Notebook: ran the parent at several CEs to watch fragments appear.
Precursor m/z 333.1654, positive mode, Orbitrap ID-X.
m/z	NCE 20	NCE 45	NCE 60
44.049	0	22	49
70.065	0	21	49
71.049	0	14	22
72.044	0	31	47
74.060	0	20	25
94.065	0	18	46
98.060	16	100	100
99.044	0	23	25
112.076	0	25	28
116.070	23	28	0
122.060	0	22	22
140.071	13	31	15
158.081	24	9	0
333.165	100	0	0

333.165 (C14H25N2O7+) is most intense at low collision energy but is overtaken by 98.060 (C5H8NO+) at high collision energy.
{"adduct": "[M+H]+", "fragments": "158.081 C7H12NO3+; 140.071 C7H10NO2+; 122.060 C7H8NO+; 116.070 C5H10NO2+; 112.076 C6H10NO+; 99.044 C5H7O2+; 98.060 C5H8NO+; 94.065 C6H8N+", "formula": "C14H24N2O7", "smiles": "CNC1C(O)C(NC)C2OC3(O)C(=O)CC(C)OC3OC2C1O", "name": "Spectinomycin", "main_family": "Streptomycetaceae"}
